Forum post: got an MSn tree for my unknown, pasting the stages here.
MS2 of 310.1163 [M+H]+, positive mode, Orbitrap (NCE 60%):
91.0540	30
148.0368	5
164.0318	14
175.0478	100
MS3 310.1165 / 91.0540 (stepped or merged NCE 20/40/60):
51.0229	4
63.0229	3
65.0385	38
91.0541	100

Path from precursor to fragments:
C15H15F3N3O+, minus C8H8F3N3O gives C7H7+
What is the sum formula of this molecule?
C15H14F3N3O
Identify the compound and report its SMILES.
O=C(CNc1ccc(C(F)(F)F)cn1)NCc1ccccc1
